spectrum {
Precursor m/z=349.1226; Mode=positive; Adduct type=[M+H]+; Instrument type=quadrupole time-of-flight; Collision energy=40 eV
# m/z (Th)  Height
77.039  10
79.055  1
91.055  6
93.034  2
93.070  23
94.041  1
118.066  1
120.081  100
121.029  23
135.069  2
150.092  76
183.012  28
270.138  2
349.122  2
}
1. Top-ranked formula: C17H20N2O4S
2. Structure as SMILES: COc1c(C)cnc(CNC(=O)c2ccc(S(C)(=O)=O)cc2)c1C
3. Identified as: 4-methanesulfonyl-N-[(4-methoxy-3,5-dimethylpyridin-2-yl)methyl]benzamide
